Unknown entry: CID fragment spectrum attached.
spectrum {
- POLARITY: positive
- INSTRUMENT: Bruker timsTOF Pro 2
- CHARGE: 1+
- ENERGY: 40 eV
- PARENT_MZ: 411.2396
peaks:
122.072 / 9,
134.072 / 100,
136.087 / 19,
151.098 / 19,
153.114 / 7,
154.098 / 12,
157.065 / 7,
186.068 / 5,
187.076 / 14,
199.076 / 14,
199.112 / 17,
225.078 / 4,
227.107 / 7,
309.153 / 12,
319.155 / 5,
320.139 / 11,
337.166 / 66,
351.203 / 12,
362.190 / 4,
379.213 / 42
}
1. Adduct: [M+H]+
2. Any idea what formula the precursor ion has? C23H31N4O3+
3. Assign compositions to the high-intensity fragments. 379.213 C22H27N4O2+, 337.166 C19H21N4O2+, 199.112 C14H15O+, 199.076 C13H11O2+, 187.076 C12H11O2+, 151.098 C7H11N4+, 136.087 C7H10N3+, 134.072 C7H8N3+
4. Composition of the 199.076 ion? C13H11O2+
5. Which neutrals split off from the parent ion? CH4O (methanol) to 379.213
6. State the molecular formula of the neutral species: C23H30N4O3
7. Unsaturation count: 11
8. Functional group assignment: amide; methoxy; benzene ring
9. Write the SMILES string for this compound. COCc1nc2n(n1)CC(NC(=O)C1CC13CCOc1ccc(C(C)C)cc13)CC2
